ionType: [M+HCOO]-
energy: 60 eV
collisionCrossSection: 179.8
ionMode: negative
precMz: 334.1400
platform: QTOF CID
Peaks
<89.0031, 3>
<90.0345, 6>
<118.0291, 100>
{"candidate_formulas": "C13H21F2N3S (-2.2 ppm), C15H19N3O3 (-2.9 ppm), C12H20FN3O4 (-6.9 ppm); 19 CHNOPSFCl formulas within 10 ppm", "formula": "C15H19N3O3", "precursor_ion": "C16H20N3O5-", "groups": "amide; tertiary amine; nitrile; benzene ring; morpholine", "smiles": "CC1OCCN(CCOc2cccc(C#N)c2)C1C(N)=O"}
